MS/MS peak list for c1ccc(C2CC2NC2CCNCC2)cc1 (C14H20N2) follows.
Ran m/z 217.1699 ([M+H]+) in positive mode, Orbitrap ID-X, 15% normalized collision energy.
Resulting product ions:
56.0496;11
58.0652;6
82.0653;19
84.0809;13
91.0547;3
119.0858;6
134.0967;2
162.1280;100
174.1282;25
188.1439;8
217.1706;26
